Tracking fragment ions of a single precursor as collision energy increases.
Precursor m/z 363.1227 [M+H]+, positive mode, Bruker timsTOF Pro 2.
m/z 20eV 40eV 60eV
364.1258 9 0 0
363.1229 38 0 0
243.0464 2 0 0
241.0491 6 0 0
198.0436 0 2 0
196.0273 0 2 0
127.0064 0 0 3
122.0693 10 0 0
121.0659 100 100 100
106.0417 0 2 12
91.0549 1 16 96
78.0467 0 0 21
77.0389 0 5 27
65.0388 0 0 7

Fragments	121.0659 C8H9O+, 91.0549 C7H7+, 78.0467 C6H6+, 77.0389 C6H5+
Formula	C17H19ClN4O3
Smiles	COc1cccc(CNC(=O)c2nc(N3CCOCC3)ncc2Cl)c1
